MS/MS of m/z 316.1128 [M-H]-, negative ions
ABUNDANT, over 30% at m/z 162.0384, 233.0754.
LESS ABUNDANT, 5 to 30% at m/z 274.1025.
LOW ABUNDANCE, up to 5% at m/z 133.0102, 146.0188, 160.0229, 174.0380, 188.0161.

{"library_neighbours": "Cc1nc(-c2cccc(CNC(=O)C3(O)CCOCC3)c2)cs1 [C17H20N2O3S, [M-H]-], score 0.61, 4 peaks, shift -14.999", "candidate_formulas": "C16H19N3O2S (+0.9 ppm), C9H16FN9OS (+5.7 ppm), C12H19N3O7 (-7.0 ppm), C8H15F4N7O2 (-7.1 ppm), C13H23N3O2S2 (-9.8 ppm); 49 CHNOPSFCl formulas within 10 ppm", "formula": "C16H19N3O2S", "smiles": "CC(=O)N(C)CC(=O)NCc1cccc(-c2csc(C)n2)c1", "instrument": "Bruker timsTOF Pro 2", "collision_energy": "40 eV", "ccs": "180.5"}
